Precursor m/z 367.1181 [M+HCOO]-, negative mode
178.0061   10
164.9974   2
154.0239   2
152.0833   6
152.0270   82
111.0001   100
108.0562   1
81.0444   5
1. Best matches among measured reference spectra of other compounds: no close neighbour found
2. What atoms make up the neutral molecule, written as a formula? C15H19ClN4O2
3. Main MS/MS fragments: 178.0061 C9H5ClNO-, 152.0833 C7H10N3O-, 152.0270 C8H7ClN-, 111.0001 C6H4Cl-, 81.0444 C4H5N2-
4. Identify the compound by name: 1-[1-(4-chlorophenyl)-2-methoxyethyl]-3-[(1-methyl-1H-pyrazol-5-yl)methyl]urea
5. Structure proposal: COCC(NC(=O)NCc1ccnn1C)c1ccc(Cl)cc1
6. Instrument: Bruker timsTOF Pro 2
7. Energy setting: 40 eV
8. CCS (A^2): 203.5
